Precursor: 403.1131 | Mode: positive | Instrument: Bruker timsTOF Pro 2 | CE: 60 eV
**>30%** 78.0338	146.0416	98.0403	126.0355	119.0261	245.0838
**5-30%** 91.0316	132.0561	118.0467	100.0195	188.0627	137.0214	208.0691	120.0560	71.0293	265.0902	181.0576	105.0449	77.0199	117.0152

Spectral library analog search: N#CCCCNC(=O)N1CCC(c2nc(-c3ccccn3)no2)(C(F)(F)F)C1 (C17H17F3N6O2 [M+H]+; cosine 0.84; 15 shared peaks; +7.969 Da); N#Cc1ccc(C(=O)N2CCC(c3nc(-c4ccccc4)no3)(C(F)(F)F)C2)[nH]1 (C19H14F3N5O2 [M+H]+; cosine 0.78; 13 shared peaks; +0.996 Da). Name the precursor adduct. [M+H]+. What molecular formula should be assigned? C18H13F3N6O2. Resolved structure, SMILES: N#Cc1ccc(C(=O)N2CCC(c3nc(-c4ccccn4)no3)(C(F)(F)F)C2)[nH]1.
